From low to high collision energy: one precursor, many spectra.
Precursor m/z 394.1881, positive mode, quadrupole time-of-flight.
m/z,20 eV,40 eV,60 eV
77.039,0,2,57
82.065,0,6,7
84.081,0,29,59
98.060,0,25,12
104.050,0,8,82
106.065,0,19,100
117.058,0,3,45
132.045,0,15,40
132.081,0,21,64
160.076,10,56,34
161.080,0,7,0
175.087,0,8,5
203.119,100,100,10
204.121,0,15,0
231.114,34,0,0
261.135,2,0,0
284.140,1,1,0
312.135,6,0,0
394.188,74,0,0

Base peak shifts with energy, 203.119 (C12H15N2O+) first, then 106.065 (C7H8N+) at the top of the ramp.
1. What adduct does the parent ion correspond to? [M+H]+
2. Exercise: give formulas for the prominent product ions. 231.114 C13H15N2O2+, 203.119 C12H15N2O+, 160.076 C10H10NO+, 132.081 C9H10N+, 132.045 C8H6NO+, 117.058 C8H7N+, 106.065 C7H8N+, 104.050 C7H6N+
3. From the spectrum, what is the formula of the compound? C21H23N5O3
4. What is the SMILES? c1ccccc1N1CCC(N(CC)C(=O)c2cc(Cn3cc(C)cn3)on2)C1=O
